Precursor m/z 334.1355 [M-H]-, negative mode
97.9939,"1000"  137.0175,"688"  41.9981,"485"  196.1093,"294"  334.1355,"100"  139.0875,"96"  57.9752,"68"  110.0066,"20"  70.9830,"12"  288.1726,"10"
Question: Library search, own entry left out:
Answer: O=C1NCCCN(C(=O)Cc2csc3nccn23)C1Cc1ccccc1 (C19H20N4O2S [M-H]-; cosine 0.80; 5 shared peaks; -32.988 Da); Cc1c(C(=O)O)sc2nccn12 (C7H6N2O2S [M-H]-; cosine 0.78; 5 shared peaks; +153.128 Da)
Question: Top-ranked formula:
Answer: C15H21N5O2S
Question: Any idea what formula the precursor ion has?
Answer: C15H20N5O2S-
Question: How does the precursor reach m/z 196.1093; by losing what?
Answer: C6H6N2S
Question: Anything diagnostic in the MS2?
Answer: 41.9981 = cyanate
Question: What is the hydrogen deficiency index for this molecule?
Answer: 8
Question: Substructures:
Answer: amide; tertiary amine; piperidine; imidazole; thiazole
Question: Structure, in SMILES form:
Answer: CNC(=O)CN1CCC(NC(=O)c2sc3nccn3c2C)CC1
Question: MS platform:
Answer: Orbitrap ID-X
Question: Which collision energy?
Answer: stepped or merged NCE 20/30/60
